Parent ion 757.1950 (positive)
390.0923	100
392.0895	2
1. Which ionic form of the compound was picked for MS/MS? [2M+Na]+
2. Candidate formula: C16H21N3O3S2
3. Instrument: Bruker timsTOF Pro 2
4. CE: 40 eV
5. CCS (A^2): 272.0
